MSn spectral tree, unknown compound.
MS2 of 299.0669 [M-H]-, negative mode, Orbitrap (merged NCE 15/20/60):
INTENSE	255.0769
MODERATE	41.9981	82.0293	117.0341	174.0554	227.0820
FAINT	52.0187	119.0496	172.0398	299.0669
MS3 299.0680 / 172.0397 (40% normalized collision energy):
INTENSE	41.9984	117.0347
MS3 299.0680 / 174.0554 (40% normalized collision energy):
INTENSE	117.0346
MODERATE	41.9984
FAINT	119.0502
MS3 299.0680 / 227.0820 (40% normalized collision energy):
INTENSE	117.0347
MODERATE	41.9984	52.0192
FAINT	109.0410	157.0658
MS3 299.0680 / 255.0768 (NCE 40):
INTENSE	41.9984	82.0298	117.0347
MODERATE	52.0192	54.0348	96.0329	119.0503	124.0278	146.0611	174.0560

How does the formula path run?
C15H11N2O5-, minus C5H5NO3 gives C10H6NO2-
C15H11N2O5-, minus C5H3NO3 gives C10H8NO2-
C15H11N2O5-, minus C2O3 gives C13H11N2O2-
C15H11N2O5-, minus CO2 gives C14H11N2O3-
{"formula": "C15H12N2O5", "smiles": "Cc1ocnc1C(=O)NCc1c(C(=O)O)oc2ccccc12"}
